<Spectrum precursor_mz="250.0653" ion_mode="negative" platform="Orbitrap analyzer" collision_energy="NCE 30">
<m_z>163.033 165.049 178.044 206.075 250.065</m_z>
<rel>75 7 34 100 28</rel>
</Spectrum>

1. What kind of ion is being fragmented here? [M-H]-
2. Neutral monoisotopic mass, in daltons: 251.0728
3. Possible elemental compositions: C11H13N3O2S (-1.1 ppm), C8H11F2N3O4 (+3.2 ppm), C19H9N (-3.7 ppm), C6H13F4N3OS (+4.1 ppm); 10 CHNOPSFCl formulas within 5 ppm
4. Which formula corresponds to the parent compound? C11H13N3O2S
5. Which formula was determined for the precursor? C11H12N3O2S-
6. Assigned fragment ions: 206.075 C10H12N3S-, 178.044 C8H8N3S-, 165.049 C8H9N2S-, 163.033 C8H7N2S-
7. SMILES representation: n1cnc2sc(C)c(C)c2c1NC(C)C(=O)O
